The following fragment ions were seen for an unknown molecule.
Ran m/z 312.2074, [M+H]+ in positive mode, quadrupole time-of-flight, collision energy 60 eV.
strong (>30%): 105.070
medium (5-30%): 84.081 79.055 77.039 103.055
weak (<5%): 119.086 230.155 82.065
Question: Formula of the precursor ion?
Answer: C19H26N3O+
Question: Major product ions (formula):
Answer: 105.070 C8H9+, 84.081 C5H10N+, 79.055 C6H7+
Question: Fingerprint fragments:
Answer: 77.039 = phenyl
Question: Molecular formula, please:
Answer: C19H25N3O
Question: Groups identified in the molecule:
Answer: amide; benzene ring; pyrrolidine; imidazole
Question: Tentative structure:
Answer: Cc1ccccc1CCC(=O)N1CCCC1Cn1ccnc1C
